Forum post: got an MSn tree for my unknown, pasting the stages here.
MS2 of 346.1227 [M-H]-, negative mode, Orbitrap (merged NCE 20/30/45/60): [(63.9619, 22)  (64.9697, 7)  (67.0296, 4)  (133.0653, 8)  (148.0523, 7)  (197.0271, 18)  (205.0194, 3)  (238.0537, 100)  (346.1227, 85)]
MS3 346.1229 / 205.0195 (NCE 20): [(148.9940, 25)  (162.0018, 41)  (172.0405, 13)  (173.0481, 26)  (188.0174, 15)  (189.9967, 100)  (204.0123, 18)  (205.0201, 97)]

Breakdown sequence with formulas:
C17H20N3O3S-, minus C7H13N2O gives C10H7NO2S-
Question: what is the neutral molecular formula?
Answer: C17H21N3O3S
Question: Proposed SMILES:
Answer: CC1Cc2cc(S(=O)(=O)NC3CC(Cn4cccn4)C3)ccc2O1
